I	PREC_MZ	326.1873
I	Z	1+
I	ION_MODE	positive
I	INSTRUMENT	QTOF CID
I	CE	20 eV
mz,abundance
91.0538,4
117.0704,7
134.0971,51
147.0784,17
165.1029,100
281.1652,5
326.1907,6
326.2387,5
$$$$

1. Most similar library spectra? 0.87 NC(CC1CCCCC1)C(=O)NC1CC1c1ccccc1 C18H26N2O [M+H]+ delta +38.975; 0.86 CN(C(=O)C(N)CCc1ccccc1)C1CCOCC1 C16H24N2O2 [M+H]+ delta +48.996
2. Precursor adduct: [M+H]+
3. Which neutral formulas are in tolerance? C19H23N3O2 (+3.1 ppm), C14H29FNO4P (-5.5 ppm), C12H20FN9O (+7.8 ppm); 27 CHNOPSFCl formulas within 10 ppm
4. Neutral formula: C19H23N3O2
5. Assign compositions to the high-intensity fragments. 281.1652 C18H21N2O+; 165.1029 C9H13N2O+; 134.0971 C9H12N+; 117.0704 C9H9+; 91.0538 C7H7+
6. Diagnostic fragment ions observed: 91.0538 = benzyl/tropylium
7. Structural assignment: CNC(=O)c1ccc(NC(=O)C(N)CCc2ccccc2)c(C)c1
